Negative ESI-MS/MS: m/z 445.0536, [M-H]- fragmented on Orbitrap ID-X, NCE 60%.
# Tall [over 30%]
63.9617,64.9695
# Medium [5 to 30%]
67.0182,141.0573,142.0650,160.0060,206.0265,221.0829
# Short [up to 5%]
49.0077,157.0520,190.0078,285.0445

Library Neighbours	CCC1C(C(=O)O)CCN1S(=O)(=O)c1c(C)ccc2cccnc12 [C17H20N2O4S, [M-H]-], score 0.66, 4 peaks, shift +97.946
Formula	C20H18N2O6S2
Smiles	O=S(=O)(NCc1ccco1)c1cccc2c(S(=O)(=O)NCc3ccco3)cccc12
